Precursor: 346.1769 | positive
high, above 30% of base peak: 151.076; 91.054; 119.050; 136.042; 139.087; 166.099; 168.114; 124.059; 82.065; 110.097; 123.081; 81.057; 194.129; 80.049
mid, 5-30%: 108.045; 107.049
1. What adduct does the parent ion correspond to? [M+H]+
2. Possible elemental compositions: C15H24FN3O5 (-1.1 ppm), C10H25ClFN7O3 (+1.4 ppm), C18H23N3O4 (+2.2 ppm), C17H28ClNO4 (-3.1 ppm); 47 CHNOPSFCl formulas within 10 ppm
3. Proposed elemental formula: C18H23N3O4
4. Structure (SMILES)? COc1ccc(OC(C)C(=O)N2CCCC(c3nc(C)no3)C2)cc1
5. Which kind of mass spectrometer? Bruker timsTOF Pro 2
6. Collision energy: 40 eV
7. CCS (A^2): 177.7
